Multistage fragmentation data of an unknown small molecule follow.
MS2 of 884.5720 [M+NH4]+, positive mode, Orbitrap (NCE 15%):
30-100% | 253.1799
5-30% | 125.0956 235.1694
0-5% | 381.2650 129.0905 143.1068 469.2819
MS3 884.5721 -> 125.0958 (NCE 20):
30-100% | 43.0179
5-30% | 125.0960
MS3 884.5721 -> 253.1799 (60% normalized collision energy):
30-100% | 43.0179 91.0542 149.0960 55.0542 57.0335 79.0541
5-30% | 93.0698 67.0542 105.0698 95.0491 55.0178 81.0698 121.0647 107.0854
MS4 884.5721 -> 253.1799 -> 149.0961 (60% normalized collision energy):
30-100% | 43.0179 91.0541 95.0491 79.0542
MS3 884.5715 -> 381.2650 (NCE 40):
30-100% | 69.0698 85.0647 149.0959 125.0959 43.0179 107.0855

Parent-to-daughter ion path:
C47H82NO14+ -(C39H69NO13)-> C8H13O+
C47H82NO14+ -(C32H57NO11)-> C15H25O3+ -(C5H12O2)-> C10H13O+
C47H82NO14+ -(C25H45NO9)-> C22H37O5+
1. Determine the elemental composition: C47H78O14
2. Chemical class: Lipids and lipid-like molecules > Fatty Acyls > Fatty acids and conjugates
3. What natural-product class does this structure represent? Polyketides > Polyethers > Polyether ionophores
4. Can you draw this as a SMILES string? OCC1(O)OC(C2CC(C)C3(O2)OC(C2(C)CCC4(CC(O)C(C)C(C(C)C=C(C)C(=O)C(C)CC(C)C(=O)O)O4)O2)CC(OC2CCC(OC)C(C)O2)C3C)C(C)CC1C
5. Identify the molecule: Dianemycin
6. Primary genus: Streptomyces
